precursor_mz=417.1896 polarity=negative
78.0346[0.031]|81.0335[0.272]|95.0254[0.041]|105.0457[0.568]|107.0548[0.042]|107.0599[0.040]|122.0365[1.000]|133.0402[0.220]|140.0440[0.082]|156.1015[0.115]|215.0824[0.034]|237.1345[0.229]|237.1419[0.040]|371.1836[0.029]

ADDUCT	[M+HCOO]-
FORMULA	C18H24N6O3
FRAGMENTS	122.0365 C5H4N3O-, 105.0457 C6H5N2-, 81.0335 C5H5O-
NAME	3-{1-[2-(2,6-dimethylmorpholin-4-yl)-2-oxoethyl]-1H-pyrazol-4-yl}-1-[(pyridin-3-yl)methyl]urea
SMILES	CC1CN(C(=O)Cn2cc(NC(=O)NCc3cccnc3)cn2)CC(C)O1
INSTRUMENT	Bruker timsTOF Pro 2
COLLISION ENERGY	40 eV
CCS	199.3
